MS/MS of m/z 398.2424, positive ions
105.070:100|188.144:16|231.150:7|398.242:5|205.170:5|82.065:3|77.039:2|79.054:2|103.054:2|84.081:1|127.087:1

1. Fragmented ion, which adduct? [M+H]+
2. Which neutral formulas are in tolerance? C21H30F3N3O (+2.6 ppm), C20H32FN3O4 (-6.4 ppm), C14H36N7O2PS (-9.5 ppm); 51 CHNOPSFCl formulas within 10 ppm
3. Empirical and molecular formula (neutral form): C21H30F3N3O
4. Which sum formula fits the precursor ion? C21H31F3N3O+
5. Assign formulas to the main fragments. 231.150 C14H19N2O+; 205.170 C13H21N2+; 105.070 C8H9+
6. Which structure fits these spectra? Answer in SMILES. O=C(NC1CCC(C(F)(F)F)CC1)NC1CCN(Cc2ccccc2C)CC1
7. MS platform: Bruker timsTOF Pro 2
8. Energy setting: 40 eV
9. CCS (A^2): 197.8
